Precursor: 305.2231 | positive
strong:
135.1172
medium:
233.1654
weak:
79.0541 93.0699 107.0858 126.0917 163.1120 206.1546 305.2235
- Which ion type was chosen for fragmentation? [M+H-H2O]+
- exact_mass_neutral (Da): 322.2256
- Assigned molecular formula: C18H30N2O3
- Annotate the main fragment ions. 233.1654 C14H21N2O+, 135.1172 C10H15+
- Inferred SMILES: CC(NC(=O)C12CC3CC(CC(C3)C1)C2)C(=O)NC(C)(C)CO
- Instrument: Bruker timsTOF Pro 2
- Energy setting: 40 eV
- Collision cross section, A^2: 178.7
